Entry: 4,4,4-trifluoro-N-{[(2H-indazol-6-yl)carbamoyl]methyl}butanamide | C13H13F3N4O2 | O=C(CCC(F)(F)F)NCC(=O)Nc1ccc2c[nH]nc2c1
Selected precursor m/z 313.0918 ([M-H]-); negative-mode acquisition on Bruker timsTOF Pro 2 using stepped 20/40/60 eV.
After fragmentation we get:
peak_mz	norm. int.	Annotation
104.0512	0.141	C4H7FNO-
132.0572	0.518	C7H6N3-
161.0718	0.126
187.0627	0.108	C9H7N4O-
189.0782	1.000	C9H9N4O-
253.0736	0.115	C13H9N4O2-
293.0858	0.460	C13H11F2N4O2-
313.0928	0.155	C13H12F3N4O2-
CCS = 173.3
